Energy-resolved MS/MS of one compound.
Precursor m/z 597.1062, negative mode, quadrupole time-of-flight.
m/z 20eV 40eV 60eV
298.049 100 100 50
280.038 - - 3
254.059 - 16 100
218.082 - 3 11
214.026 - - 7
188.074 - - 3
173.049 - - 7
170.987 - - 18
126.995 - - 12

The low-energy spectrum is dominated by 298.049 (C13H13ClNO5-), the high-energy spectrum by 254.059 (C12H13ClNO3-).
Which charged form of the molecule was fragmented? [2M-H]-. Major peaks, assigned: 298.049 C13H13ClNO5-, 254.059 C12H13ClNO3-, 218.082 C12H12NO3-, 126.995 C6H4ClO-. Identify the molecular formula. C13H14ClNO5. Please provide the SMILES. O=C(O)CC1CN(C(=O)c2cc(O)ccc2Cl)CCO1.
